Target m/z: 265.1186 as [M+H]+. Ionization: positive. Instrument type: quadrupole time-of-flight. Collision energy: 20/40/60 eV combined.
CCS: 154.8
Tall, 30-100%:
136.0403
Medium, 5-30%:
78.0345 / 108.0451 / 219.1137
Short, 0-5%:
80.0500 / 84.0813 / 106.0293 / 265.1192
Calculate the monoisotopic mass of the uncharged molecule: 264.1110. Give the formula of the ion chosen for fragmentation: C13H17N2O4+. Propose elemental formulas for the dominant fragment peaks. 219.1137 C12H15N2O2+, 136.0403 C7H6NO2+, 108.0451 C6H6NO+, 80.0500 C5H6N+, 78.0345 C5H4N+. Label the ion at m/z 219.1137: C12H15N2O2+. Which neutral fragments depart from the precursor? CH2O2 (formic acid (or H2O + CO)) to 219.1137. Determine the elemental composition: C13H16N2O4. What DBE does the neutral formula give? 7. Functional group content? carboxylic acid, amide, methoxy, pyridine. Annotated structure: COc1ncccc1C(=O)NC1(C(=O)O)CCCC1.
